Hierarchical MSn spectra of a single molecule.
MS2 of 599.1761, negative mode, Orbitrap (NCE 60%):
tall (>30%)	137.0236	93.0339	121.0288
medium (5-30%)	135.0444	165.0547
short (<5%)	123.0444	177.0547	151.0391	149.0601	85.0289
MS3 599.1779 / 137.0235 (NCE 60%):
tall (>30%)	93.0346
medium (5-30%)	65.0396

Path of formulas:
C30H31O13-, minus C23H26O10 gives C7H5O3-
Q: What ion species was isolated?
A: [M-H]-
Q: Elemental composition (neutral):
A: C30H32O13
Q: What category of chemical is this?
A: Lipids and lipid-like molecules > Prenol lipids
Q: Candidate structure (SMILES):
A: CC12CC3(O)OC(O1)C1(COC(=O)c4ccc(O)cc4)C3CC21OC1OC(COC(=O)c2ccccc2)C(O)C(O)C1O
Q: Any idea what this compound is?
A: Benzoyloxypaeoniflorin
